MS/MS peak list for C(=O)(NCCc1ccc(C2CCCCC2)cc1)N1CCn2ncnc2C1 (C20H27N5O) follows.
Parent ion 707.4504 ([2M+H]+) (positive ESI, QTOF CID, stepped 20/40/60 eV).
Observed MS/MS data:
354.229[100.0] (C20H28N5O+)
187.148[10.2] (C14H19+)
272.154[8.9]
125.085[2.7]
